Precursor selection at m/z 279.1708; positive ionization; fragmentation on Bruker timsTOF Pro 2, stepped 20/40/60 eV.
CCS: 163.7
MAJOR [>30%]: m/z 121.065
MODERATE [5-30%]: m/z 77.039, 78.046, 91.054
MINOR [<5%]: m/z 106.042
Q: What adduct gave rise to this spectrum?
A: [M+H]+
Q: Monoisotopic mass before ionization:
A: 278.1630
Q: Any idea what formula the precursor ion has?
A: C15H23N2O3+
Q: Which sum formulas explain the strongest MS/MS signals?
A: 121.065 C8H9O+, 78.046 C6H6+, 77.039 C6H5+
Q: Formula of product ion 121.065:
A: C8H9O+
Q: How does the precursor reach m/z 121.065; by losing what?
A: C7H14N2O2
Q: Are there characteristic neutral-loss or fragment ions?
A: 121.065 = methoxybenzyl; 91.054 = benzyl/tropylium; 77.039 = phenyl
Q: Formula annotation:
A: C15H22N2O3
Q: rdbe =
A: 6
Q: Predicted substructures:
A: amide; methoxy; tertiary amine; benzene ring; pyrrolidine
Q: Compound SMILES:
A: COCC1(C(N)=O)CCCN1Cc1ccc(OC)cc1
